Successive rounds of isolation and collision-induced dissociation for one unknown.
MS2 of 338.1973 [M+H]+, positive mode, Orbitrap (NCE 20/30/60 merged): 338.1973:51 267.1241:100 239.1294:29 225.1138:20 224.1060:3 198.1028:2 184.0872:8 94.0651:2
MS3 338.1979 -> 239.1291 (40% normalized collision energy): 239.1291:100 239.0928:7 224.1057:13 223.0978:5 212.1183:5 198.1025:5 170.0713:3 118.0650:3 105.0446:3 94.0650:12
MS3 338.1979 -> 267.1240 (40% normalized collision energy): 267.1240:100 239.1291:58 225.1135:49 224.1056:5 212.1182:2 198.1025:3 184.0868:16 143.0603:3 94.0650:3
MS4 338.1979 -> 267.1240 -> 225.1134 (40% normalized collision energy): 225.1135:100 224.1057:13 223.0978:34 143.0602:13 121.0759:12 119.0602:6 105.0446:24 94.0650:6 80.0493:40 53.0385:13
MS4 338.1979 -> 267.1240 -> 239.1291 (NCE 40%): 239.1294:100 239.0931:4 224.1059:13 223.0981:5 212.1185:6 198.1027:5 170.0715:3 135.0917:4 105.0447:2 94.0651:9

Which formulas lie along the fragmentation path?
C19H24N5O+ -(C5H9NO)-> C14H15N4+
C19H24N5O+ -(C4H9N)-> C15H15N4O+ -(C2H2O)-> C13H13N4+
C19H24N5O+ -(C4H9N)-> C15H15N4O+ -(CO)-> C14H15N4+
FORMULA: C19H23N5O
SMILES: Cc1nc(-c2cccnc2)nc2c1CCC(=O)N2CCN1CCCC1
NAME: 4-METHYL-2-(PYRIDIN-3-YL)-8-[2-(PYRROLIDIN-1-YL)ETHYL]-5H,6H,7H,8H-PYRIDO[2,3-D]PYRIMIDIN-7-ONE
